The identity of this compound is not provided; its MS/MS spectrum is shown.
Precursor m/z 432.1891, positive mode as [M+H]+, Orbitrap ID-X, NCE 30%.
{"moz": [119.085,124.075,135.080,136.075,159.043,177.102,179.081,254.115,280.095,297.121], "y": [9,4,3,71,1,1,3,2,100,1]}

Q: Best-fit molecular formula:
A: C23H24F3N3O2
Q: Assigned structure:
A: Cc1cc(C)c(CNC(=O)c2c(C)cn(Cc3ccc(C(F)(F)F)cc3)c2C)c(=O)[nH]1
Q: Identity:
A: DM-01
